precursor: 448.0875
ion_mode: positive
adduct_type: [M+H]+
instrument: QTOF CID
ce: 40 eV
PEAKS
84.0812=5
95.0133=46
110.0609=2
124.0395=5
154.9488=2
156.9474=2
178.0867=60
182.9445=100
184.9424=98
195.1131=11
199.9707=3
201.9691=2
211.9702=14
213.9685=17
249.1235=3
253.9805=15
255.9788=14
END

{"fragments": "253.9805 C10H9BrNO2+; 211.9702 C8H7BrNO+; 182.9445 C7H4BrO+; 178.0867 C10H12NO2+; 95.0133 C5H3O2+", "formula": "C20H22BrN3O4", "rdbe": "11", "groups": "amide; benzene ring; piperidine; furan; aryl bromide", "smiles": "O=C(CCNC(=O)c1ccc(Br)cc1)NC1CCN(C(=O)c2ccoc2)CC1"}
